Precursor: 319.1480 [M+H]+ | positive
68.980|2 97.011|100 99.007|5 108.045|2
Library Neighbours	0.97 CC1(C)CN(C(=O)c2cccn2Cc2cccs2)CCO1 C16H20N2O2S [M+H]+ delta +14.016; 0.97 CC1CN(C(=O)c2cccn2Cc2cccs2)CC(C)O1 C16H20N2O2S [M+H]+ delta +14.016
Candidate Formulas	C10H22N8S2 (-0.5 ppm), C17H22N2O2S (+1.6 ppm), C16H24ClFO3 (+2.9 ppm), C12H22F4N2OS (+5.7 ppm), C10H22F3N4O2P (-7.9 ppm); 45 CHNOPSFCl formulas within 10 ppm
Formula	C17H22N2O2S
Precursor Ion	C17H23N2O2S+
Fragments	97.011 C5H5S+
Name	2,2,6-trimethyl-4-{1-[(thiophen-2-yl)methyl]-1H-pyrrole-2-carbonyl}morpholine
Smiles	CC1CN(C(=O)c2cccn2Cc2cccs2)CC(C)(C)O1
Instrument	Bruker timsTOF Pro 2
Collision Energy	60 eV
Ccs	173.1
